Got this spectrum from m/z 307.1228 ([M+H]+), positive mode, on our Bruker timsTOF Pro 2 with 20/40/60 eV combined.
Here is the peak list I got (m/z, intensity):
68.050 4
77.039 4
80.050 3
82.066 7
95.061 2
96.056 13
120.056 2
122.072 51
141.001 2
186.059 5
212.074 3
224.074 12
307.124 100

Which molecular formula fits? C14H18N4O2S. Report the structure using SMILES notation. O=S(=O)(CCNC1CCc2ncnn2C1)c1ccccc1. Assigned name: N-[2-(benzenesulfonyl)ethyl]-5H,6H,7H,8H-[1,2,4]triazolo[1,5-a]pyridin-6-amine.
